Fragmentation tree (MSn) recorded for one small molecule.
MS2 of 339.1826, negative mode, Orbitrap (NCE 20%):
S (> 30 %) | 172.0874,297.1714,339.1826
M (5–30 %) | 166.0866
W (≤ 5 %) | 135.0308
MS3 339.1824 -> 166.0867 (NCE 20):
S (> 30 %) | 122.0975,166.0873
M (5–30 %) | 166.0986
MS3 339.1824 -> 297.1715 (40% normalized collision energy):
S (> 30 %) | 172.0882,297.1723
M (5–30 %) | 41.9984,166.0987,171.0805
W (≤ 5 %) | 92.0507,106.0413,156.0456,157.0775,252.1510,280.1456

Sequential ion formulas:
C19H23N4O2- -(C10H11N3)-> C9H12NO2-
C19H23N4O2- -(C2H2O)-> C17H21N4O-
1. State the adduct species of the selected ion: [M-H]-
2. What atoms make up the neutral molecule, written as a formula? C19H24N4O2
3. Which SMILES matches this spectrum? CC(=O)NC1(C(=O)Nc2cc(C)n(-c3ccccc3)n2)CCCCC1
